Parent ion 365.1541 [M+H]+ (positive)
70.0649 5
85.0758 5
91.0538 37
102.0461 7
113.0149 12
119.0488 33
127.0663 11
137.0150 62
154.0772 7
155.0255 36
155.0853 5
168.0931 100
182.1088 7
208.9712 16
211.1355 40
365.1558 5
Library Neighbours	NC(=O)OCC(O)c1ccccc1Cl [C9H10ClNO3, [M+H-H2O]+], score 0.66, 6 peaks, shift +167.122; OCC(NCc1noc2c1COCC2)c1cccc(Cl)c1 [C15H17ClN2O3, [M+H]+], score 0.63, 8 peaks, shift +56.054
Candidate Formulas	C15H25FN2O5S (0.0 ppm), C18H22ClFN4O (+0.6 ppm), C18H30ClFS2 (+1.9 ppm), C14H23F2N4O3P (-2.1 ppm), C15H23ClF2N4O2 (-2.6 ppm); 45 CHNOPSFCl formulas within 5 ppm
Formula	C18H22ClFN4O
Smiles	CCc1ncnc(N2CCN(C(CO)c3ccc(Cl)cc3)CC2)c1F
Instrument	Orbitrap ID-X
Collision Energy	45% (normalized)
